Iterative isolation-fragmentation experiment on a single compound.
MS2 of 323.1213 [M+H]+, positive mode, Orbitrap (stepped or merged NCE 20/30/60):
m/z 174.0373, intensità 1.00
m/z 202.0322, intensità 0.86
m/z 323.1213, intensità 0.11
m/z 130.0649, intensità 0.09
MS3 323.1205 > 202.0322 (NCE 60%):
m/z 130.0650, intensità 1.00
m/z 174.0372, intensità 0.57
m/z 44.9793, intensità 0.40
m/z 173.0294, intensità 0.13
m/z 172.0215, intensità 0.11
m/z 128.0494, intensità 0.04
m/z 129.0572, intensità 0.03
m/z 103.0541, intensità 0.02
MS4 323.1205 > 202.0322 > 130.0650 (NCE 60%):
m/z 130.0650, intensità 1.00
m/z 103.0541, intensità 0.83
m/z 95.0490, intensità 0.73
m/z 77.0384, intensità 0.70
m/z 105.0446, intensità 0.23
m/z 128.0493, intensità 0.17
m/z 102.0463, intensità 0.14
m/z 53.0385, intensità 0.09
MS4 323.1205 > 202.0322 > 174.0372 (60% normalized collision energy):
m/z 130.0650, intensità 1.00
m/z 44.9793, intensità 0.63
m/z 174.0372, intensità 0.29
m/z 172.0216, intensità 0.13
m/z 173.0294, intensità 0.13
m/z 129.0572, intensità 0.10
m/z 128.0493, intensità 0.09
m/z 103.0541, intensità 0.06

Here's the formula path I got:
C19H19N2OS+ -(C8H11N)-> C11H8NOS+ -(C2OS)-> C9H8N+
C19H19N2OS+ -(C8H11N)-> C11H8NOS+ -(CO)-> C10H8NS+
Which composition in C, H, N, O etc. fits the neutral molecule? C19H18N2OS. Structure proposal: Cc1cccc(C)c1NC(=O)CSc1cccc2cccnc12.
